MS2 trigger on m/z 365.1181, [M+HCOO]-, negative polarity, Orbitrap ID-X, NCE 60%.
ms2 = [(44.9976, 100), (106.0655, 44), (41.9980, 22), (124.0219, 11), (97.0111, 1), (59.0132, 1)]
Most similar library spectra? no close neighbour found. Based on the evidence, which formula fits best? C16H20N2O3S. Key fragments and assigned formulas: 106.0655 C7H8N-, 41.9980 CNO-. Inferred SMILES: Cc1ccccc1NC(=O)NCC(OCCO)c1cccs1.
